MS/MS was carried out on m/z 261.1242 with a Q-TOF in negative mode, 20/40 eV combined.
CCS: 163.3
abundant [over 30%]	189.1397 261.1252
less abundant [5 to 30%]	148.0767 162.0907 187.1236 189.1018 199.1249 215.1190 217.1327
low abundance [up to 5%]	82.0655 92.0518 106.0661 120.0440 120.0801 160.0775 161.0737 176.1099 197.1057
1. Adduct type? [M-H]-
2. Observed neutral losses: CO2 (carbon dioxide) to 217.1327, CH2O2 (formic acid (or H2O + CO)) to 215.1190
3. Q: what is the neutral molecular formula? C14H18N2O3
4. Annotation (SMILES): CCc1ccnc(C(=O)N(C2CC2)C(C)C(=O)O)c1
